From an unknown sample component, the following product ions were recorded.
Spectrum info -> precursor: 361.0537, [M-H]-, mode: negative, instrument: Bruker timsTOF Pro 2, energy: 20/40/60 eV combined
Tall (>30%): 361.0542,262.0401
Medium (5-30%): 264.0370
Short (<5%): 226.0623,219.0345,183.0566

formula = C16H15ClN4O2S
smiles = O=C(Nc1nnc(C2CC2)s1)c1ccc(Cl)c(N2CCCC2=O)c1
